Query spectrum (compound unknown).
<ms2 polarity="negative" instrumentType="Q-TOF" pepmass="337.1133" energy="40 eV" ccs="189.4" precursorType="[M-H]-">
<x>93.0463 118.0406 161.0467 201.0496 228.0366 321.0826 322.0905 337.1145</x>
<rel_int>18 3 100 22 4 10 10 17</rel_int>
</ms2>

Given [M-H]-, one obtains M = 337.1133 + 1.0073 = 338.1206 Da.
Mass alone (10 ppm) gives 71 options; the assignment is C18H18N4OS, error +1.3 ppm, RDBE 12.
Here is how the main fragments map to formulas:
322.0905 C17H14N4OS-, loss of a methyl radical (CH3)
321.0826 C17H13N4OS-, loss of CH4
228.0366 C12H8N2OS-, loss of C6H9N2
201.0496 C11H9N2S-, loss of C7H8N2O
93.0463 C5H5N2-, loss of C13H12N2OS
Here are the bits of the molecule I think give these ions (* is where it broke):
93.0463 *c1ccnnc1C
The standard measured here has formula C18H18N4OS and structure Cc1nnccc1C(=O)Nc1nc(-c2ccccc2)c(C(C)C)s1.
